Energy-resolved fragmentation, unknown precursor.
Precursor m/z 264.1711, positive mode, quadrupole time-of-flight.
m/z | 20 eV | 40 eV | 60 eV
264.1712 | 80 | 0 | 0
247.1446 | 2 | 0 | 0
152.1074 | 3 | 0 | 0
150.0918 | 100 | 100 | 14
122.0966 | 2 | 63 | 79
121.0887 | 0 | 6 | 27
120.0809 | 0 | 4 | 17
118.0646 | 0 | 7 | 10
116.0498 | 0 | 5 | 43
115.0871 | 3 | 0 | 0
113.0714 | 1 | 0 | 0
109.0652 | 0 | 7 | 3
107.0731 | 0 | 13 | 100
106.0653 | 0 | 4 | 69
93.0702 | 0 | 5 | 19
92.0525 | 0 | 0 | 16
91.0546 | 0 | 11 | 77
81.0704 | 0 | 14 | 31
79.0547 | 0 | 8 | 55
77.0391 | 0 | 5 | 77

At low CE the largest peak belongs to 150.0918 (C9H12NO+); by high CE, 107.0731 (C7H9N+) is largest.
- Which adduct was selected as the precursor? [M+H]+
- What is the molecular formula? C14H21N3O2
- Deduced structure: COc1nc(CN2CCC(C(N)=O)C2)c(C)cc1C
